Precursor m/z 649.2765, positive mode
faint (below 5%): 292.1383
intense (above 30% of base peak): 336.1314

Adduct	[2M+Na]+
Formula	C17H19N3O3
Instrument	Bruker timsTOF Pro 2
Collision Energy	40 eV
Ccs	245.2
